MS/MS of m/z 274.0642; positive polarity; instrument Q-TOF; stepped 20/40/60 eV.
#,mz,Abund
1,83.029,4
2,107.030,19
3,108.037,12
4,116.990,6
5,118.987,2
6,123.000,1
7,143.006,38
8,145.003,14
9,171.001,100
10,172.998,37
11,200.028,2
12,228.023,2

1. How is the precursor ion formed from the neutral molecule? [M+H]+
2. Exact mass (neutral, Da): 273.0568
3. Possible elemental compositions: C12H13ClFNO3 (+0.5 ppm), C11H5F2N7 (-1.9 ppm), C10H12FN3O3S (-5.2 ppm), C7H16ClN3O4S (+7.0 ppm); 33 CHNOPSFCl formulas within 10 ppm
4. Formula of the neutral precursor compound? C12H13ClFNO3
5. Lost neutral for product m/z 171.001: C4H9NO2
6. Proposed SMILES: CCOC(=O)CNC(=O)c1cc(C)c(F)cc1Cl
